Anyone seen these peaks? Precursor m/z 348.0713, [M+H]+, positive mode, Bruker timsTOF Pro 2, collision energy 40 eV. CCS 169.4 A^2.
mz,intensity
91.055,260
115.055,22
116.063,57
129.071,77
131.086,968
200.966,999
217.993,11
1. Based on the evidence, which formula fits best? C16H18BrN3O
2. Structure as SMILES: CCc1n[nH]c(C(=O)NC2CCc3ccccc3C2)c1Br
3. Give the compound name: 4-bromo-3-ethyl-N-(1,2,3,4-tetrahydronaphthalen-2-yl)-1H-pyrazole-5-carboxamide
